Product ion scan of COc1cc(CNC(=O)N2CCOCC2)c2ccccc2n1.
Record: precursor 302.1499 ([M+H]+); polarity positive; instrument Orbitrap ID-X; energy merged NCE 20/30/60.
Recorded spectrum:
Peak m/z                Relative intensity %    assignment
302.1500                41                      C16H20N3O3+
215.0817                100                     C12H11N2O2+
201.0658                15                      C11H9N2O2+
183.0553                10                      C11H7N2O+
155.0601                11                      C10H7N2+
140.0493                14                      C10H6N+
